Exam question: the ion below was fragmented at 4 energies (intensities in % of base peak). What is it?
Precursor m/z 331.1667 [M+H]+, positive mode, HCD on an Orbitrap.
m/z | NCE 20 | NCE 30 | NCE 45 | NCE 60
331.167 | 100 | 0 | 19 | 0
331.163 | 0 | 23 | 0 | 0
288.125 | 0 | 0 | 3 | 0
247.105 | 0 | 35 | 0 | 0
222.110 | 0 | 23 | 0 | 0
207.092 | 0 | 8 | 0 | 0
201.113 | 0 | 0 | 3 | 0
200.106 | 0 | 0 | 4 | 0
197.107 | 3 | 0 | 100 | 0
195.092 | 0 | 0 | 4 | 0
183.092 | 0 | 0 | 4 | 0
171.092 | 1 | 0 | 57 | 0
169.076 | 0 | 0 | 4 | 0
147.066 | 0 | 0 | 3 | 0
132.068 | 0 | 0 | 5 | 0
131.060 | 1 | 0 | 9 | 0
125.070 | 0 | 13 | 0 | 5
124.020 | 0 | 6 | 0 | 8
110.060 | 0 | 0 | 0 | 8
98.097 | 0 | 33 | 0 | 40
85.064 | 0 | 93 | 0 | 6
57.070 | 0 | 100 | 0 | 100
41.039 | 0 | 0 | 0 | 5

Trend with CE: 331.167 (C19H19N6+) dominant early, 57.070 (C4H9+) dominant late.
{"formula": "C19H18N6", "smiles": "c1cnc2nc(C3CCN(c4nccn5nccc45)CC3)ccc2c1"}
